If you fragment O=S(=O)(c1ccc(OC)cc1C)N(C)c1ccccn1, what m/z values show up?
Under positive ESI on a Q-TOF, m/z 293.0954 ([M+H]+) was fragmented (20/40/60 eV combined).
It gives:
- Tall [over 30%]: 79.0418 [C5H5N+]	80.0496 [C5H6N+]	91.0545 [C7H7+]	107.0608 [C6H7N2+]	108.0684 [C6H8N2+]	121.0654 [C8H9O+]	185.0276 [C8H9O3S+]	293.0961 [C14H17N2O3S+]
CCS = 161.2
